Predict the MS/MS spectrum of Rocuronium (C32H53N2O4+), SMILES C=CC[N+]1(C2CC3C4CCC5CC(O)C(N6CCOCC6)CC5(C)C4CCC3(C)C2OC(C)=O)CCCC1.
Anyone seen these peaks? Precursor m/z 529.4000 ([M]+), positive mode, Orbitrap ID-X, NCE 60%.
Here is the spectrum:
intense (30-100%): 70.0652 [C4H8N+] / 112.1125 [C7H14N+]
moderate (5-30%): 100.0760 [C5H10NO+] / 88.0759 [C4H10NO+] / 86.0602 [C4H8NO+] / 142.0869 [C7H12NO2+] / 112.0510 / 358.2761 [C23H36NO2+] / 161.1332 [C12H17+] / 105.0702 [C8H9+] / 126.0917 [C7H12NO+] / 107.0859 [C8H11+] / 119.0859 [C9H11+] / 147.1175 [C11H15+] / 413.3198 / 145.1017 [C11H13+] / 93.0701 [C7H9+] / 81.0700 [C6H9+] / 95.0859 [C7H11+]
faint (0-5%): 110.0968 [C7H12N+]
